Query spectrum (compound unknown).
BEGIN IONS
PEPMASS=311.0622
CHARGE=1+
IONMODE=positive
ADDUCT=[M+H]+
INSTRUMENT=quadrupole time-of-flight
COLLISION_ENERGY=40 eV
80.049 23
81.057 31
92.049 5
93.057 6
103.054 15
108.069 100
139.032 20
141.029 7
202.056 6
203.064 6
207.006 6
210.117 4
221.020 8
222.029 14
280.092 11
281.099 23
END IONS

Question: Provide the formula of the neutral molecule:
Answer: C14H15ClN2O2S
Question: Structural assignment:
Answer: Cc1cccc(NS(=O)(=O)c2cc(C)c(Cl)cc2C)n1
Question: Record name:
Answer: 4-chloro-2,5-dimethyl-N-(6-methylpyridin-2-yl)benzene-1-sulfonamide
